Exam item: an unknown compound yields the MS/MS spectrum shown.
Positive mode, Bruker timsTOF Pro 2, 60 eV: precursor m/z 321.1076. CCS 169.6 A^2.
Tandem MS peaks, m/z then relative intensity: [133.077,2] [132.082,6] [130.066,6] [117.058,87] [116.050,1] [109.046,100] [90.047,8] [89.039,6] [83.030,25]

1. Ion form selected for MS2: [M+H]+
2. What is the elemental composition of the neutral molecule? C16H17FN2O2S
3. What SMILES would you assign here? C1CC1(CNS(=O)(=O)Cc1cccc(F)c1)c1ccccn1
